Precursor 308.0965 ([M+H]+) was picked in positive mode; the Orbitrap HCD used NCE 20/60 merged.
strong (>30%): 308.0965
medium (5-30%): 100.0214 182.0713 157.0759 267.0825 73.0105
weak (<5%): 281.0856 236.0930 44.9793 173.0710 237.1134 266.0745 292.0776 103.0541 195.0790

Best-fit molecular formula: C16H13N5S. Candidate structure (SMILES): Cc1csc(-c2c(N)nn3c(-c4ccccc4)ccnc23)n1.
